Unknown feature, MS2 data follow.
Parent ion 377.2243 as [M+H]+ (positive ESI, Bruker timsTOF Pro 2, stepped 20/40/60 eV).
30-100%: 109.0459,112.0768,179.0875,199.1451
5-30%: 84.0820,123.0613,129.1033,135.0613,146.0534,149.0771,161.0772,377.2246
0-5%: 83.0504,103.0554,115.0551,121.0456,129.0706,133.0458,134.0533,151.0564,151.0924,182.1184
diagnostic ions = 109.0459 = fluorobenzyl; 84.0820 = tetrahydropyridinium (piperidine type)
formula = C21H29FN2O3
smiles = CC(C)C(=O)N1CCC(C(=O)NC2(c3cccc(F)c3)CCOCC2)CC1
